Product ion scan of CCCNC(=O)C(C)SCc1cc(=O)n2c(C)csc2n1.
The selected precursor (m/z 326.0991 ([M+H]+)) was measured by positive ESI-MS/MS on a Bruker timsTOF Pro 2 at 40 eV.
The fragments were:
86.0972 6
97.0103 3
113.0173 3
115.0334 6
125.0174 3
139.0326 21
141.0096 3
151.0334 15
152.0410 49
168.9896 19
177.0481 52
178.0555 4
179.0275 13
180.0361 73
183.0043 82
197.0199 2
205.0431 37
211.0002 100
211.0370 24
239.0309 83
Collision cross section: 172.7
